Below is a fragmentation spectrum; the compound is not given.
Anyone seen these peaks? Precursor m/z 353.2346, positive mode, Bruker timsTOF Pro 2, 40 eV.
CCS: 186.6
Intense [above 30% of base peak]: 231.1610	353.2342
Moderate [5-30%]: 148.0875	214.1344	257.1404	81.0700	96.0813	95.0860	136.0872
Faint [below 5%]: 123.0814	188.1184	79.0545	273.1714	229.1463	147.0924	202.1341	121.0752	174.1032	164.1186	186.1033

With [M+H]+ as the ion type, we get M = 353.2346 - 1.0073 = 352.2273.
Within 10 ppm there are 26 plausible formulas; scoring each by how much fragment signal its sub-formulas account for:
C18H29FN4O2 -0.4 ppm, 82%
C21H28N4O +2.9 ppm, 99%
C11H26F2N10O +4.0 ppm, 83%
C18H32N4OS -6.7 ppm, 81%
C14H25FN10 +7.3 ppm, 91%
m/z 123.0814 fits C8H11O+ from C21H28N4O but has no sub-formula in C14H25FN10.
On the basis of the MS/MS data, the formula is C21H28N4O (+2.9 ppm; 10 rings and double bonds).
Can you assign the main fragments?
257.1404 C14H17N4O+, loss of C7H12
231.1610 C13H19N4+, loss of C8H10O
214.1344 C13H16N3+, loss of C8H13NO
148.0875 C8H10N3+, loss of C13H19NO
96.0813 C6H10N+, loss of C15H19N3O
95.0860 C7H11+, loss of C14H18N4O
81.0700 C6H9+, loss of C15H20N4O
Substructures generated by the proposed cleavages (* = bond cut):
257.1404 *C(=O)N1CC2CC(C1)N(c1ccnc(C3CC3)n1)C2
231.1610 *N1CC2CC(C1)N(c1ccnc(C3CC3)n1)C2
214.1344 *CC1CC(C*)N(c2ccnc(C3CC3)n2)C1
148.0875 *CN(*)c1ccnc(C2CC2)n1
The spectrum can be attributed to 2-{bicyclo[3.1.0]hexan-2-yl}-1-[6-(2-cyclopropylpyrimidin-4-yl)-3,6-diazabicyclo[3.2.1]octan-3-yl]ethan-1-one, C21H28N4O, O=C(CC1CCC2CC12)N1CC2CC(C1)N(c1ccnc(C3CC3)n1)C2.
